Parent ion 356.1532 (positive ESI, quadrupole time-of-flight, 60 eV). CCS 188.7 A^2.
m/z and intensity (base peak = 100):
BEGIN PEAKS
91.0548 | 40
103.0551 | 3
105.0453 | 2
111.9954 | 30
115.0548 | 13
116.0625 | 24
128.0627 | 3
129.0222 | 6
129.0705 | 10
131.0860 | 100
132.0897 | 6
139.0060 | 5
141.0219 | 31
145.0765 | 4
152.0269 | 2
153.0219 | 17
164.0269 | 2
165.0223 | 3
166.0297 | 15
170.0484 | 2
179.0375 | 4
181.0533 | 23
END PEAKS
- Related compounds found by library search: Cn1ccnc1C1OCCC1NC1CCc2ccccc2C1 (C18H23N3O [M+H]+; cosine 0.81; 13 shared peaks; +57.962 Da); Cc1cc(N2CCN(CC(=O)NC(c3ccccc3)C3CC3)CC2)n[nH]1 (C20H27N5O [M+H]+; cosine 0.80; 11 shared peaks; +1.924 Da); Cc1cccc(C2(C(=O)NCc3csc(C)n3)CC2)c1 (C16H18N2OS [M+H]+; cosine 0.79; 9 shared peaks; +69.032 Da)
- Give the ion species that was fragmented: [M+H]+
- Mass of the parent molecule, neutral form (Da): 355.1451
- Elemental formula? C20H22ClN3O
- Peak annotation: 181.0533 C9H10ClN2+, 153.0219 C7H6ClN2+, 141.0219 C6H6ClN2+, 131.0860 C10H11+, 116.0625 C9H8+, 115.0548 C9H7+, 111.9954 C5H3ClN+, 91.0548 C7H7+
- Which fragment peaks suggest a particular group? 91.0548 = benzyl/tropylium
- Total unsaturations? 11
- Which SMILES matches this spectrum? N1(c2ncccc2Cl)CCC(NC(=O)Cc2ccc3c(c2)CCC3)C1
- What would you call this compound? N-[1-(3-chloropyridin-2-yl)pyrrolidin-3-yl]-2-(2,3-dihydro-1H-inden-5-yl)acetamide
